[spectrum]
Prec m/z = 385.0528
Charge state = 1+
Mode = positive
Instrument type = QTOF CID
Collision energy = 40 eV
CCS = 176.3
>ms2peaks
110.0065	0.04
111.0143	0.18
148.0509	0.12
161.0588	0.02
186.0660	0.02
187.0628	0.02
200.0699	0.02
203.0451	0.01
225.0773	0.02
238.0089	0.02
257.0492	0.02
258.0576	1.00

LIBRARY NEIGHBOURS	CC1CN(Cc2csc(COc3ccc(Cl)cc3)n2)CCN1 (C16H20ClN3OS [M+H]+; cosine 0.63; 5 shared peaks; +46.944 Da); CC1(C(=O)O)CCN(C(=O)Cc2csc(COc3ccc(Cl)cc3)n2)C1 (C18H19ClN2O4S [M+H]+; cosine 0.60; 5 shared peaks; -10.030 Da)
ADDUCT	[M+H]+
CANDIDATE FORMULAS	C12H18Cl2F4N2OS (+0.6 ppm), C18H13ClN4O2S (+2.0 ppm), C10H11ClF6N4O3 (+8.2 ppm); 216 CHNOPSFCl formulas within 10 ppm
FORMULA	C18H13ClN4O2S
PRECURSOR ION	C18H14ClN4O2S+
FRAGMENTS	148.0509 C7H6N3O+, 111.0143 C5H5NS+, 110.0065 C5H4NS+
SMILES	O=c1c2ccncc2ncn1Cc1csc(COc2ccc(Cl)cc2)n1
